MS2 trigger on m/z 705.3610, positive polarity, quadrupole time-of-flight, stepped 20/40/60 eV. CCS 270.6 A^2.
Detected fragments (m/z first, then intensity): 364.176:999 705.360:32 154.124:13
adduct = [2M+Na]+
formula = C18H23N5O2
smiles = CN(C)C(=O)C1CCCC(NC(=O)c2ncn(-c3ccccc3)n2)C1
